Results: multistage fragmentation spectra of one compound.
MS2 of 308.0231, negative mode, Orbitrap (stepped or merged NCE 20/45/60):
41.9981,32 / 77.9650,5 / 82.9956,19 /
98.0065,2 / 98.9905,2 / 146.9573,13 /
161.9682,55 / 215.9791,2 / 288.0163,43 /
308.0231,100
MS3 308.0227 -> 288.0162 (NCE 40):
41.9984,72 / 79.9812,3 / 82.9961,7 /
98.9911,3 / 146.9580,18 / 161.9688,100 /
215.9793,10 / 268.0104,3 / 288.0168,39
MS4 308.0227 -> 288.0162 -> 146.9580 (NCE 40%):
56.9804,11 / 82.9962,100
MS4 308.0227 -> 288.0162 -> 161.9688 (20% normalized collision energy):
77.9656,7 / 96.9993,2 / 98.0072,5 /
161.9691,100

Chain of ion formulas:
C11H12F2NO3S2- -(FH)-> C11H11FNO3S2- -(C7H8FNO)-> C4H3O2S2-
C11H12F2NO3S2- -(FH)-> C11H11FNO3S2- -(C7H7FO)-> C4H4NO2S2-
{"adduct": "[M-H]-", "formula": "C11H13F2NO3S2", "smiles": "O=C(NS(=O)(=O)c1ccsc1)C1CCCC(F)(F)C1"}
